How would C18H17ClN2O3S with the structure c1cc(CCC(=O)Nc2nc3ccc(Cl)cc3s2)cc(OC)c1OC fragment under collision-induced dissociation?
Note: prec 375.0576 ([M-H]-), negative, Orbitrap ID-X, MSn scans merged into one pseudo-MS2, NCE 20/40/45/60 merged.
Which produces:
107.050:6[C7H7O-] 134.037:3 135.045:17[C8H7O2-] 167.968:3[C7H3ClNS-] 181.971:22[C7H3ClN2S-] 182.979:100[C7H4ClN2S-] 302.004:4 375.056:77[C18H16ClN2O3S-]
